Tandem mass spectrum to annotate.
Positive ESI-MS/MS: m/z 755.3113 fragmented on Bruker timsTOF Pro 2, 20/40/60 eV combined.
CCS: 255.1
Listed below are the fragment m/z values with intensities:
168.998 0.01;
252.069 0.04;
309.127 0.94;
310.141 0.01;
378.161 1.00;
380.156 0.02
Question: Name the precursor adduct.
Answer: [2M+H]+
Question: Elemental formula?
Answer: C17H23N5O3S
Question: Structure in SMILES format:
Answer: O=C(NCCCn1ccnn1)c1cccc(S(=O)(=O)N2CCCCC2)c1
